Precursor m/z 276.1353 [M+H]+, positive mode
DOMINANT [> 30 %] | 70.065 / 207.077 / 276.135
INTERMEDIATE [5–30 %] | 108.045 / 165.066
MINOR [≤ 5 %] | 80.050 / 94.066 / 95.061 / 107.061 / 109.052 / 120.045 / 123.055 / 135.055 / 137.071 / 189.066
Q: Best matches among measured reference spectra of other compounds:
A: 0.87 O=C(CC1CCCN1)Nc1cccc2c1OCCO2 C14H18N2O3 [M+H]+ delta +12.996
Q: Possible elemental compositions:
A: C11H18FN3O4 (-0.4 ppm), C6H19ClFN7O2 (+2.7 ppm), C14H17N3O3 (+3.8 ppm), C8H19F2N3O5 (-4.6 ppm), C14H17F4N (-6.1 ppm); 17 CHNOPSFCl formulas within 10 ppm
Q: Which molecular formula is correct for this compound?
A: C14H17N3O3
Q: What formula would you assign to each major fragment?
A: 207.077 C10H11N2O3+; 165.066 C8H9N2O2+; 70.065 C4H8N+
Q: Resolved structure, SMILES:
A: O1CC(=O)Nc2ccc(NC(=O)CC3CCCN3)cc21
Q: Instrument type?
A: Bruker timsTOF Pro 2
Q: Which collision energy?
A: 20/40/60 eV combined
Q: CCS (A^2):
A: 172.1
